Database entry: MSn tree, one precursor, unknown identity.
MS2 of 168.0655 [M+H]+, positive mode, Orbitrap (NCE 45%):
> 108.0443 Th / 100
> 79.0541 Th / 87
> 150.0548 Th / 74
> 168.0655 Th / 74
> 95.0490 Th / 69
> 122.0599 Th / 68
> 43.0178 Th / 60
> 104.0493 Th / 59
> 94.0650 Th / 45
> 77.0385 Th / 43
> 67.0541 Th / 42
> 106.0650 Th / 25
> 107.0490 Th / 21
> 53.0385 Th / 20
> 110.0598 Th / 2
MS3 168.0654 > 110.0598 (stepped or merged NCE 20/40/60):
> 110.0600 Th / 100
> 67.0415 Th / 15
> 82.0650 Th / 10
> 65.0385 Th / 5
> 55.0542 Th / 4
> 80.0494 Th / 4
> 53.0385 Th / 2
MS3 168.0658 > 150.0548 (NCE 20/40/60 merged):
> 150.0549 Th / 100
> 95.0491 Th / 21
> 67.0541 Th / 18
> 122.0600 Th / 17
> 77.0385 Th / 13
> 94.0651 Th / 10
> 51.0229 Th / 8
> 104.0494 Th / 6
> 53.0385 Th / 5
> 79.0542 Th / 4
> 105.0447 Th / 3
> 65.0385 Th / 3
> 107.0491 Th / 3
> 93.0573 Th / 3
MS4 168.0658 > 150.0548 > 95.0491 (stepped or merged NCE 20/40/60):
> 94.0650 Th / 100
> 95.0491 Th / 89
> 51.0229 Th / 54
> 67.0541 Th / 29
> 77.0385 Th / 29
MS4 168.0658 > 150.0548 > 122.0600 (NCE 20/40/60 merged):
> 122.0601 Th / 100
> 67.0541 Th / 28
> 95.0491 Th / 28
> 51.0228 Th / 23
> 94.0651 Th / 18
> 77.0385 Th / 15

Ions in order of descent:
C8H10NO3+ -(C2H2O2)-> C6H8NO+
C8H10NO3+ -(H2O)-> C8H8NO2+ -(C2HNO)-> C6H7O+
C8H10NO3+ -(H2O)-> C8H8NO2+ -(CO)-> C7H8NO+
FORMULA	C8H9NO3
SMILES	Cc1cc(=O)[nH]c(C)c1C(=O)O
